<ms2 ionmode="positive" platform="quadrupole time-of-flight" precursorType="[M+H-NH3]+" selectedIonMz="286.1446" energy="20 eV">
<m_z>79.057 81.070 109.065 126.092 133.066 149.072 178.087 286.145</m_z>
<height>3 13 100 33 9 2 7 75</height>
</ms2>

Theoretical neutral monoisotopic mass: 302.1630. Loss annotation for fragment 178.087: C7H8O. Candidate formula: C17H22N2O3. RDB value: 8. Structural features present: amide; benzene ring. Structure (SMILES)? NC(=O)C1CCCCC1NC(=O)C1CCOc2ccccc21. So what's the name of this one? N-(2-carbamoylcyclohexyl)-3,4-dihydro-2H-1-benzopyran-4-carboxamide.
